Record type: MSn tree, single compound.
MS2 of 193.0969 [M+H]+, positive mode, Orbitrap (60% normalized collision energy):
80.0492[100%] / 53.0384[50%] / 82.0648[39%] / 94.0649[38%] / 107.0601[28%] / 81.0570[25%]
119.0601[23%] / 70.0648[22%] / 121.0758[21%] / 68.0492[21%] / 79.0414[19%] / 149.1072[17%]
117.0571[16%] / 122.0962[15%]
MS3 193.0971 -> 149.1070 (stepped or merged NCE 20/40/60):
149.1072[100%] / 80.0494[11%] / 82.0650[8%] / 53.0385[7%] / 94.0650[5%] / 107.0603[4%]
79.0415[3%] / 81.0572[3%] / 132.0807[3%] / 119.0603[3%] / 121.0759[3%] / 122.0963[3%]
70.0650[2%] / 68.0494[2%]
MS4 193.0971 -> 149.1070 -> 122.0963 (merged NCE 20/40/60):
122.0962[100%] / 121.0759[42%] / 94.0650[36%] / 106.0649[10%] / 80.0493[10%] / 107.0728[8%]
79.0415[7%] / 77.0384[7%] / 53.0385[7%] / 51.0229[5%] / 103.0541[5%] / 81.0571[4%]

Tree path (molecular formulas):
C10H13N2O2+ -(CO2)-> C9H13N2+ -(CHN)-> C8H12N+
From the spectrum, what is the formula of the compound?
C10H12N2O2
Propose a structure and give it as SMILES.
O=C(O)c1ccncc1N1CCCC1
Which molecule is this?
3-(Pyrrolidin-1-yl)isonicotinic acid
